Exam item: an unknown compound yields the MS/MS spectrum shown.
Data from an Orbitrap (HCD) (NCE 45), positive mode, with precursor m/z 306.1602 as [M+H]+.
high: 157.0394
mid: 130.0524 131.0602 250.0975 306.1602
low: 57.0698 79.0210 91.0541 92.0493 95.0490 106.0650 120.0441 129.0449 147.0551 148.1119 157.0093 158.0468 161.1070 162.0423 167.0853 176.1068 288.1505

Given [M+H]+, one obtains M = 306.1602 - 1.0073 = 305.1529 Da.
Of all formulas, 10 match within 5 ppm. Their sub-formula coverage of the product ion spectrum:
C19H19N3O +0.4 ppm, 97%
C11H21ClFN7 -0.6 ppm, 84%
C9H17F2N9O +1.7 ppm, 14%
C16H20FN3O2 -3.4 ppm, 92%
C7H22F2N7O2P -3.7 ppm, 71%
Top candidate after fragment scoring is C19H19N3O at +0.4 ppm with RDBE 12.
Annotated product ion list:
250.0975 C15H12N3O+, loss of butene (C4H8)
157.0394 C9H5N2O+, loss of C10H15N
131.0602 C8H7N2+, loss of C11H13NO
130.0524 C8H6N2+, loss of C11H14NO
Likely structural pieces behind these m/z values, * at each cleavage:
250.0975 *c1ccc(NC(=O)c2ccc3nccnc3c2)cc1
157.0394 *C(=O)c1ccc2nccnc2c1
131.0602 *c1ccc2nccnc2c1
130.0524 *c1ccc2nccnc2c1
Answer: N-(4-butylphenyl)quinoxaline-6-carboxamide; C19H19N3O; n1ccnc2cc(C(=O)Nc3ccc(CCCC)cc3)ccc12
